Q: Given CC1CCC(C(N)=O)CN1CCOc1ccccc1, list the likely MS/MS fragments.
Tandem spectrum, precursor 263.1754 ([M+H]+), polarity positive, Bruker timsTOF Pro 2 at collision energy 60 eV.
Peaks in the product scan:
strong (>30%): 77.0389 [C6H5+] 82.0656 [C5H8N+] 91.0548 [C7H7+] 110.0966 [C7H12N+]
medium (5-30%): 68.0499 [C4H6N+] 69.0580 [C4H7N+] 70.0656 [C4H8N+] 72.0446 [C3H6NO+] 79.0547 [C6H7+] 80.0502 [C5H6N+] 81.0704 [C6H9+] 84.0807 [C5H10N+] 93.0702 [C7H9+] 96.0812 [C6H10N+] 98.0968 [C6H12N+] 103.0542 [C8H7+] 110.0603 [C6H8NO+] 121.0651 [C8H9O+] 124.1126 [C8H14N+] 127.0874 [C6H11N2O+]
